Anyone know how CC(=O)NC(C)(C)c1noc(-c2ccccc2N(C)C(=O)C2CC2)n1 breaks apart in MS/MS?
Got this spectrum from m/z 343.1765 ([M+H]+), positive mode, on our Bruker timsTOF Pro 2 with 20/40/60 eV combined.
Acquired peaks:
intense (above 30% of base peak) | 343.1768, 275.1509, 216.1138, 134.0592
moderate (5-30%) | 301.1658, 284.1399, 178.0979, 150.1030, 149.0711, 132.0445, 110.0721, 69.0337
